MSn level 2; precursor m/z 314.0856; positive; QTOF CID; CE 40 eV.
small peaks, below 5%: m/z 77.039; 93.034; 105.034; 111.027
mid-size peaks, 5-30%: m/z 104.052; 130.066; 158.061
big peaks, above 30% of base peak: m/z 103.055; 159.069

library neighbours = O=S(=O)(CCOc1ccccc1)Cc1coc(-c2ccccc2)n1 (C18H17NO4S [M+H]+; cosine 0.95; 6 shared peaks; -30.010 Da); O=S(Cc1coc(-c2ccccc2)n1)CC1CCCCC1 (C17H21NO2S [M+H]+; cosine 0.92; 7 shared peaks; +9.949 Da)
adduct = [M+H]+
formula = C17H15NO3S
fragments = 159.069 C10H9NO+; 158.061 C10H8NO+; 130.066 C9H8N+
diagnostic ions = 77.039 = phenyl
smiles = COc1ccccc1S(=O)Cc1coc(-c2ccccc2)n1
